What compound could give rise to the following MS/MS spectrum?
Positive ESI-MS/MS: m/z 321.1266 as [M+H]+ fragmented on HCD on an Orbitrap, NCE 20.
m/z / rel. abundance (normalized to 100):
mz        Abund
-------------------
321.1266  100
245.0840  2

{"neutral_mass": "320.1195", "precursor_ion": "C16H21N2O3S+", "formula": "C16H20N2O3S", "rdbe": "8", "groups": "methoxy; sulfonamide; benzene ring; pyridine", "smiles": "COc1ccc(C(C)(C)C)cc1S(=O)(=O)Nc1cccnc1"}
